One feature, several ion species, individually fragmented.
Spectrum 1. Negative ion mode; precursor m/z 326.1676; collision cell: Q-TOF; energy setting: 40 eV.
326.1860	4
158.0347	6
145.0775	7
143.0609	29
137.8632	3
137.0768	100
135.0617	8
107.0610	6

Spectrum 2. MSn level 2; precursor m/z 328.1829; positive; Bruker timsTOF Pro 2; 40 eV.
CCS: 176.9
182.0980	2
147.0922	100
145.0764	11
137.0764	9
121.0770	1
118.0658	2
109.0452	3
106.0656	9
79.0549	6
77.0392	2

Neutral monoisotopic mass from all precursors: 327.1749 from 326.1676 as [M-H]-, 327.1756 from 328.1829 as [M+H]+.
What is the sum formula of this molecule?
C19H22FN3O
Can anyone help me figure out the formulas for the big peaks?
from the [M-H]- precursor, 145.0775 C9H9N2-, 143.0609 C9H7N2-, 137.0768 C9H10F-, 135.0617 C9H8F-, 107.0610 C6H7N2-
What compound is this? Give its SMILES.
Cc1ncc2c(n1)CCCC2NC(=O)C(C)(C)c1cccc(F)c1
Compound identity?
2-(3-fluorophenyl)-2-methyl-N-(2-methyl-5,6,7,8-tetrahydroquinazolin-5-yl)propanamide
